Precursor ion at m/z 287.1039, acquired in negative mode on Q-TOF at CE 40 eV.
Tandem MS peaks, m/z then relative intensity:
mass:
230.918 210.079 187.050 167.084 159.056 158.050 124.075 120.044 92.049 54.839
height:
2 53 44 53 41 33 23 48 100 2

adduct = [M-H]-
neutral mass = 288.1110
precursor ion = C15H15N2O4-
fragments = 187.050 C10H7N2O2-; 120.044 C7H6NO-; 92.049 C6H6N-
formula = C15H16N2O4
rdbe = 9
groups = carboxylic acid, amide, benzene ring
smiles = CC(C)(C)c1nc(C(=O)Nc2cccc(C(=O)O)c2)co1
